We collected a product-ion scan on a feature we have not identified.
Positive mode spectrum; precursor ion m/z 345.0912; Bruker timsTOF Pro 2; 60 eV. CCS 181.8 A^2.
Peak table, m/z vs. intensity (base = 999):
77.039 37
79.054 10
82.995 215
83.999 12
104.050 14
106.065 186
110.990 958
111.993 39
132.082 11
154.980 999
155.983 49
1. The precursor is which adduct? [M+H]+
2. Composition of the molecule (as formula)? C17H16N2O4S
3. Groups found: carboxylic acid; amide; lactam; benzene ring; thiophene
4. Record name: 5-[methyl(2-oxo-1-phenylpyrrolidin-3-yl)carbamoyl]thiophene-2-carboxylic acid
5. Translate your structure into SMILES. CN(C(=O)c1ccc(C(=O)O)s1)C1CCN(c2ccccc2)C1=O
